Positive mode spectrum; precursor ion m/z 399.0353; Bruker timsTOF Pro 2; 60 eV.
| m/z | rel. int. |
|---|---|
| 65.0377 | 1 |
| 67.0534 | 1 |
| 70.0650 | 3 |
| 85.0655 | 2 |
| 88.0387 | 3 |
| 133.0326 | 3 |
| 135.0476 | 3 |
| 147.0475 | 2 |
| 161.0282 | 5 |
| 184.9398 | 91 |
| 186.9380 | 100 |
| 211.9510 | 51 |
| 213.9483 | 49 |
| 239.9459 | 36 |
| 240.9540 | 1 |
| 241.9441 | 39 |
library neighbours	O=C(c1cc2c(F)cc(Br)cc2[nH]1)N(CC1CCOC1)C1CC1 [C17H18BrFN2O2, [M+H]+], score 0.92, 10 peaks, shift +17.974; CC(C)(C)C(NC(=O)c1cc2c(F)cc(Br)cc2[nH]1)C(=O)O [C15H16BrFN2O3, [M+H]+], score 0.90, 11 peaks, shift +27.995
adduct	[M+H]+
formula	C16H16BrFN2O4
fragments	239.9459 C9H4BrFNO+; 211.9510 C8H4BrFN+; 161.0282 C9H4FNO+; 133.0326 C8H4FN+; 70.0650 C4H8N+
smiles	O=C(O)CN(C(=O)c1cc2c(F)cc(Br)cc2[nH]1)C1CCOCC1
